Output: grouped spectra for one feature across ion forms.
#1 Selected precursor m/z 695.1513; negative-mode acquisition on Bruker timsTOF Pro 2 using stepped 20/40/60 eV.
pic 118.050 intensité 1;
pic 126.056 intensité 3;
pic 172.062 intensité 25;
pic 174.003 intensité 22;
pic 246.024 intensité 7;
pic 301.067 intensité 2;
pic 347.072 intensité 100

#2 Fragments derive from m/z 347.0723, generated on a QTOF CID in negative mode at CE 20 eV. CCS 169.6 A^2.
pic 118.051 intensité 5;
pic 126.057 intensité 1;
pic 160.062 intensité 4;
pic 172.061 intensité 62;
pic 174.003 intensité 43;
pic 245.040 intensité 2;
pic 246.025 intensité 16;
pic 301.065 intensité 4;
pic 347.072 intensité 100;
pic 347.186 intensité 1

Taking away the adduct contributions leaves 348.0793 from 695.1513 as [2M-H]-, 348.0796 from 347.0723 as [M-H]-.
Question: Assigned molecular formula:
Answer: C13H17FN2O6S
Question: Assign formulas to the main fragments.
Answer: from the [M-H]- precursor, 301.065 C12H14FN2O4S-, 174.003 C6H5FNO2S-, 172.061 C7H10NO4-, 160.062 C6H10NO4-, 118.051 C4H8NO3-
Question: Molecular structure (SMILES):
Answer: CC(O)(CNC(=O)CCNS(=O)(=O)c1ccc(F)cc1)C(=O)O
